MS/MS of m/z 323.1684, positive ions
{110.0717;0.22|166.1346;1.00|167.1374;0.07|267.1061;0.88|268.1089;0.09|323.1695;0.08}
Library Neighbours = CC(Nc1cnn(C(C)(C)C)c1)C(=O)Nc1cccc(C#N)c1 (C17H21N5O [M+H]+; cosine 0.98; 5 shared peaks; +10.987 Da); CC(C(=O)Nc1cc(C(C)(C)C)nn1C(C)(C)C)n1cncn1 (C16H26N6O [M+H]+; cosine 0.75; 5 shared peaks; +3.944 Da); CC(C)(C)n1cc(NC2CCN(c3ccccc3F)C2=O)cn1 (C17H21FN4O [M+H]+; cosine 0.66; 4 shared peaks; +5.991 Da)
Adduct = [M+H]+
Neutral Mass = 322.1605
Formula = C16H20F2N4O
Fragments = 267.1061 C12H13F2N4O+, 110.0717 C5H8N3+
Neutral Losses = C4H8 (butene) to 267.1061
Groups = amide; benzene ring; pyrazole; aryl fluoride
Smiles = CC(Nc1cnn(C(C)(C)C)c1)C(=O)Nc1ccc(F)cc1F
Instrument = Bruker timsTOF Pro 2
Collision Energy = 20 eV
Ccs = 179.8
